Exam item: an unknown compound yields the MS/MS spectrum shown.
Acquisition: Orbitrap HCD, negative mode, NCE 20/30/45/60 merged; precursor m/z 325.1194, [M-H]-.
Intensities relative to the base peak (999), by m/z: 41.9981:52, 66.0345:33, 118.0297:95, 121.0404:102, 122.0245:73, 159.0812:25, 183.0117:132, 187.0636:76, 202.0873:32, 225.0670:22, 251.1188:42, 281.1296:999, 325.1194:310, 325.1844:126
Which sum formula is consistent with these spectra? C18H18N2O4
Does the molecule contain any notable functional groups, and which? carboxylic acid, amide, methoxy, benzene ring, pyridine
Molecular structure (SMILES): COc1ccc(C(NC(=O)c2cc(C(=O)O)ccn2)C2CC2)cc1
